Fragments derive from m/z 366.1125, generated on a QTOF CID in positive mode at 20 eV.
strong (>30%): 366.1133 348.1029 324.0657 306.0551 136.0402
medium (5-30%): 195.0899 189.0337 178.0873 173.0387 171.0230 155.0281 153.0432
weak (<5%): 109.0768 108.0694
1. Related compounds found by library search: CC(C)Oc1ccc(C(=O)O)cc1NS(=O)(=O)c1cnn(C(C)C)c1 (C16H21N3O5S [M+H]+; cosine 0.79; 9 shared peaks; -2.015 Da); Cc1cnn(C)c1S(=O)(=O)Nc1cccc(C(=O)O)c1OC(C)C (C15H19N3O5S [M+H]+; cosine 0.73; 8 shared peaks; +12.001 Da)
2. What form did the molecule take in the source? [M+H]+
3. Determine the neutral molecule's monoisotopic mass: 365.1045
4. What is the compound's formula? C16H19N3O5S
5. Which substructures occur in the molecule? carboxylic acid, aniline nitrogen, sulfonamide, benzene ring, imidazole
6. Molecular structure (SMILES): C1CCn2c(S(=O)(=O)Nc3cc(C(=O)O)ccc3OC(C)C)cnc21
